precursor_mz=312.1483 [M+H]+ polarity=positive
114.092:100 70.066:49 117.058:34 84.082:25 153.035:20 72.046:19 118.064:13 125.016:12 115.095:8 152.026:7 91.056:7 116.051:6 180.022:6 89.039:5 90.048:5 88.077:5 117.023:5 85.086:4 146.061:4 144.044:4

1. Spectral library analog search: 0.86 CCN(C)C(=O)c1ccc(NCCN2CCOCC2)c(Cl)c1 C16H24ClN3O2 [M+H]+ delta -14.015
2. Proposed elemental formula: C15H22ClN3O2
3. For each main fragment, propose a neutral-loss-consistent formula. 152.026 C8H7ClN+; 125.016 C7H6Cl+; 117.058 C8H7N+; 116.051 C8H6N+; 114.092 C6H12NO+; 84.082 C5H10N+; 72.046 C3H6NO+; 70.066 C4H8N+
4. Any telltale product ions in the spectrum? 125.016 = chlorobenzyl
5. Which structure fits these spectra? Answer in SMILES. CN(C)C(=O)c1ccc(NCCN2CCOCC2)c(Cl)c1
6. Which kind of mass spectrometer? Bruker timsTOF Pro 2
7. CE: 60 eV
8. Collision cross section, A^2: 172.9
